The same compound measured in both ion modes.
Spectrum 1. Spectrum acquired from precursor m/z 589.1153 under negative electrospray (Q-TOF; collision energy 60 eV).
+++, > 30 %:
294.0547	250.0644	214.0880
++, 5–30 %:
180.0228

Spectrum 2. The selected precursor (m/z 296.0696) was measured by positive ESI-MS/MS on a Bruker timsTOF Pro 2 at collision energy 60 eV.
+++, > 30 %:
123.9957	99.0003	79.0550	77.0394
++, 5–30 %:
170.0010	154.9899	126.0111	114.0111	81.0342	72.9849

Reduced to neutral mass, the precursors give 295.0613 from 589.1153 as [2M-H]-; 295.0623 from 296.0696 as [M+H]+.
Predicted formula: C14H14ClNO4. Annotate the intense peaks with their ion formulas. from the [2M-H]- precursor, 294.0547 C14H13ClNO4-; 250.0644 C13H13ClNO2-; 214.0880 C13H12NO2-; 180.0228 C9H7ClNO-. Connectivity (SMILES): O=C(O)c1cc(Cl)cc(NC(=O)C2CC3CCC2O3)c1. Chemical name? 3-chloro-5-{7-oxabicyclo[2.2.1]heptane-2-amido}benzoic acid.
